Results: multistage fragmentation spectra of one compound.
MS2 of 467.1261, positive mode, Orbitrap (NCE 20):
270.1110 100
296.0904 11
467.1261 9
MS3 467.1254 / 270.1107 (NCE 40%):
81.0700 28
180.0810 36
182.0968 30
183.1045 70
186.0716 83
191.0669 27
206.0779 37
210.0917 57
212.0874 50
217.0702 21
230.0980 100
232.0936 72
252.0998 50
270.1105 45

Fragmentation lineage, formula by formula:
C22H22F3N2O4S+, minus C8H7NO3S gives C14H15F3NO+
{"adduct": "[M+H]+", "formula": "C22H21F3N2O4S", "name": "Esaxerenone", "smiles": "Cc1c(C(=O)Nc2ccc(S(C)(=O)=O)cc2)cn(CCO)c1-c1ccccc1C(F)(F)F"}
